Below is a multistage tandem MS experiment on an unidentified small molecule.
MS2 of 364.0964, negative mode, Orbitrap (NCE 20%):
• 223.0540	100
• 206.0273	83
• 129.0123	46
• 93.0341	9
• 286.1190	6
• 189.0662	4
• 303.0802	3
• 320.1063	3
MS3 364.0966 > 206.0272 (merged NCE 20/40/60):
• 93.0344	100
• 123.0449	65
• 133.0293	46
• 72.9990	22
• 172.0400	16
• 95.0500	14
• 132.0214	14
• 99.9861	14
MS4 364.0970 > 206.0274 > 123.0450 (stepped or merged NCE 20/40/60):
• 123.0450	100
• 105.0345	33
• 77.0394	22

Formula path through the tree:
C16H18N3O5S- -(C6H10N2O3)-> C10H8NO2S-
adduct: [M-H]-
formula: C16H19N3O5S
smiles: CC1(C)SC2C(NC(=O)C(N)c3ccc(O)cc3)C(=O)N2C1C(=O)O
name: amoxicillin
